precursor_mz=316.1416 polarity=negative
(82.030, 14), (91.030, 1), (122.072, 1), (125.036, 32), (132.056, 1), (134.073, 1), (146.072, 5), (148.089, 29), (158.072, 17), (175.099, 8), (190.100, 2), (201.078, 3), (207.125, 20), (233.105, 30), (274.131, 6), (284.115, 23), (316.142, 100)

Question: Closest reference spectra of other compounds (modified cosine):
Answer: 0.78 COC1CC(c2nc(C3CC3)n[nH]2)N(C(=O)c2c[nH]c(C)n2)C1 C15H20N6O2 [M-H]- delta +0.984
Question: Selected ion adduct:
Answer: [M-H]-
Question: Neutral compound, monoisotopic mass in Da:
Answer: 317.1488
Question: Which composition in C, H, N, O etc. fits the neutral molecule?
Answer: C15H19N5O3
Question: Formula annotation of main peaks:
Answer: 284.115 C14H14N5O2-, 233.105 C11H13N4O2-, 207.125 C10H15N4O-, 148.089 C8H10N3-, 125.036 C5H5N2O2-
Question: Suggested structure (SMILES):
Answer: COC1CC(c2nc(C3CC3)n[nH]2)N(C(=O)c2ncoc2C)C1
Question: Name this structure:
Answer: 3-cyclopropyl-5-[(2S,4R)-4-methoxy-1-(5-methyl-1,3-oxazole-4-carbonyl)pyrrolidin-2-yl]-1H-1,2,4-triazole
Question: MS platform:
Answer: Bruker timsTOF Pro 2
Question: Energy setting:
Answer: 20/40/60 eV combined
Question: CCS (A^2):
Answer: 173.8
